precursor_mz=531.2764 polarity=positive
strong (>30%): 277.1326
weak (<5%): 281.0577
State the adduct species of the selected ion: [2M+Na]+. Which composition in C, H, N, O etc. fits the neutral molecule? C13H19FN2O2. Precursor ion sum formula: C26H38F2N4NaO4+. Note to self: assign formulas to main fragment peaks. 277.1326 C13H19FN2NaO2+. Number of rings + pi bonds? 5. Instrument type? Bruker timsTOF Pro 2. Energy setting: 20 eV. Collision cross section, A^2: 219.6.
